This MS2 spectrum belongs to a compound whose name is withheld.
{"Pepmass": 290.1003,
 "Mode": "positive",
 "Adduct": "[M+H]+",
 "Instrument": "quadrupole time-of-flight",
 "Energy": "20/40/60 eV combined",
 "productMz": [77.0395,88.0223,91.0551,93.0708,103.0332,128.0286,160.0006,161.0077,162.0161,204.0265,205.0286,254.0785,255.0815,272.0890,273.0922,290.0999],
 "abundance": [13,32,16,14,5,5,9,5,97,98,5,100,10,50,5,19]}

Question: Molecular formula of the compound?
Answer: C11H19N3O2S2
Question: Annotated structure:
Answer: CCNc1nnc(SCC(O)CC2(O)CCC2)s1
